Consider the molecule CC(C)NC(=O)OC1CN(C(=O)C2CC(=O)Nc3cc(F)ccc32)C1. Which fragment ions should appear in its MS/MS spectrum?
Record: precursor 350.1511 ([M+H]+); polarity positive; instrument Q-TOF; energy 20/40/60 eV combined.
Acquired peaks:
164.0510 100 C9H7FNO+; 146.0406 64 C9H5FN+; 265.0990 44 C13H14FN2O3+; 350.1519 24 C17H21FN3O4+; 209.0721 7 C10H10FN2O2+; 102.0548 7 C4H8NO2+; 192.0469 5 C10H7FNO2+; 126.0351 3; 160.0960 3; 109.0452 3 C7H6F+; 247.0894 3 C13H12FN2O2+; 187.1093 2 C8H15N2O3+
CCS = 183.6
